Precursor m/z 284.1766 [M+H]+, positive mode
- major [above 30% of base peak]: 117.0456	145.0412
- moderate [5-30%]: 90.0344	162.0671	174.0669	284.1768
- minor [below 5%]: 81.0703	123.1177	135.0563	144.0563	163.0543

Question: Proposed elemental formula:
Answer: C17H21N3O
Question: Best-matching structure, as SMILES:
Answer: CC(C)C1N(C(=O)c2cccc3[nH]cnc23)CC12CCC2
Question: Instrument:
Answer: Bruker timsTOF Pro 2
Question: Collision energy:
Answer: stepped 20/40/60 eV
Question: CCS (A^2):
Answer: 167.9
